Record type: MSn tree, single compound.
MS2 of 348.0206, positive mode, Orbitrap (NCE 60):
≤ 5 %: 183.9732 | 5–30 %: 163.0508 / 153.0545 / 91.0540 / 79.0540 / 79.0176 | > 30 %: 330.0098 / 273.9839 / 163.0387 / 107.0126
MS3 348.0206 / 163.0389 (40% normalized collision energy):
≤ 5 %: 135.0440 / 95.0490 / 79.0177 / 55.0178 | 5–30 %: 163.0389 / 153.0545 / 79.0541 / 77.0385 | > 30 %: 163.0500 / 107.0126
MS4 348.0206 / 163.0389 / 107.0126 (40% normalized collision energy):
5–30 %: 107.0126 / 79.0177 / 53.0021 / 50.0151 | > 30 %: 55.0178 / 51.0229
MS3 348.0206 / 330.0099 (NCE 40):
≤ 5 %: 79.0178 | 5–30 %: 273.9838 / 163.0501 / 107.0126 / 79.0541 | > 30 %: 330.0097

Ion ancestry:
C15H11ClN3O3S+, minus C6H4ClN3S gives C9H7O3+, minus C3H4O gives C6H3O2+
C15H11ClN3O3S+, minus H2O gives C15H9ClN3O2S+
{"adduct": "[M+H]+", "formula": "C15H10ClN3O3S", "smiles": "O=C(Nc1c(Cl)ccc2nsnc12)c1ccc2c(c1)OCCO2"}
